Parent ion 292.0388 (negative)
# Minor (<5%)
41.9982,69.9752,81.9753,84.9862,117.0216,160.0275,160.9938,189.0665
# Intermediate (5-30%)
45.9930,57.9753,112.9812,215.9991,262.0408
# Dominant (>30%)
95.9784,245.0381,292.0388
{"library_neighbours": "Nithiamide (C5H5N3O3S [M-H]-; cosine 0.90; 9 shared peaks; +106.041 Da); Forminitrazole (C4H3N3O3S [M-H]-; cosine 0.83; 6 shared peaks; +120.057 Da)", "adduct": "[M-H]-", "formula": "C12H11N3O4S", "smiles": "CCOc1ccc(C(=O)Nc2ncc([N+](=O)[O-])s2)cc1", "instrument": "Orbitrap ID-X", "collision_energy": "NCE 20/30/60 merged"}
